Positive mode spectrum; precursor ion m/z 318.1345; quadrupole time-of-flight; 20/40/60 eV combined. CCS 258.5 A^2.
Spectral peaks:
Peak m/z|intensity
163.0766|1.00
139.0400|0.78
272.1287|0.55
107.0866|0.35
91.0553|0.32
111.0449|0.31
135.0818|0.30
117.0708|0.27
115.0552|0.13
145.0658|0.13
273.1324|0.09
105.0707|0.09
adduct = [M+H]+
neutral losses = CH2O2 (formic acid (or H2O + CO)) to 272.1287
formula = C17H19NO5
smiles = C(=O)(NC(C(=O)O)c1cccc(C)c1C)c1ccc(COC)o1
